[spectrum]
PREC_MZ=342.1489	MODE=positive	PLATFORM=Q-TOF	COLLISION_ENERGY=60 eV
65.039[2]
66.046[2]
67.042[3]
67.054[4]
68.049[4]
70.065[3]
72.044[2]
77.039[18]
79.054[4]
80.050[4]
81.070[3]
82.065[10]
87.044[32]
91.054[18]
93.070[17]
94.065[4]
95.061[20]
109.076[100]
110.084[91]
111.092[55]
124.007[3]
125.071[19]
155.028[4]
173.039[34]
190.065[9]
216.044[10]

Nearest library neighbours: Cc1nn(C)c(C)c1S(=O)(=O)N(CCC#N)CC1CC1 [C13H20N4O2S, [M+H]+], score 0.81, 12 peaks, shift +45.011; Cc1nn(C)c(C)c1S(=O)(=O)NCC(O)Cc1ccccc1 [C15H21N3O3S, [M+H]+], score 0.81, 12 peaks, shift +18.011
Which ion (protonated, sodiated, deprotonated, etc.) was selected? [M+H]+
What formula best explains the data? C15H23N3O4S
Compound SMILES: COC(=O)C1C2CCC(C2)C1NS(=O)(=O)c1c(C)nn(C)c1C
